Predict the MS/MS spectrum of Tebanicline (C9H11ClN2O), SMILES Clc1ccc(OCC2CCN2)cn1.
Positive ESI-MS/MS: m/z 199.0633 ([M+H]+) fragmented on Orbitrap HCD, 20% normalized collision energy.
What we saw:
70.0652(1.00) <C4H8N+>
118.0654(0.04) <C8H8N+>
130.0057(0.12) <C5H5ClNO+>
144.0215(0.02) <C6H7ClNO+>
146.0604(0.09) <C9H8NO+>
147.0682(0.06)
154.0421(0.42) <C8H9ClN+>
167.0138(0.10) <C8H6ClNO+>
170.0373(0.08) <C8H9ClNO+>
182.0373(0.33) <C9H9ClNO+>
199.0638(0.17) <C9H12ClN2O+>
